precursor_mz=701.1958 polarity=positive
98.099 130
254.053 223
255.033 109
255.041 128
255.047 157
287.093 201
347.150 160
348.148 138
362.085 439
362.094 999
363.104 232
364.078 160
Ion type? [2M+Na]+. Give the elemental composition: C18H17N3O2S. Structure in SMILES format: O=C(c1cn(-c2ccccc2)nc1-c1cccs1)N1CCOCC1. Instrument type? Bruker timsTOF Pro 2. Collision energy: 60 eV. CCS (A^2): 256.7.
